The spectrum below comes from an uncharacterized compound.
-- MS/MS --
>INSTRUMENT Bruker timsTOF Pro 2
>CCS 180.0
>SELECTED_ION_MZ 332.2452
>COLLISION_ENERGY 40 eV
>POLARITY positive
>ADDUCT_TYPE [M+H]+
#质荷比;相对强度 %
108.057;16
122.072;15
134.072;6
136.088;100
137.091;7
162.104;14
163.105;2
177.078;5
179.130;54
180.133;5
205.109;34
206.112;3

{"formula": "C18H29N5O", "smiles": "CCC1CCC(NC(=O)N2CCCN(c3cccnn3)CC2)CC1", "name": "N-(4-ethylcyclohexyl)-4-(pyridazin-3-yl)-1,4-diazepane-1-carboxamide"}
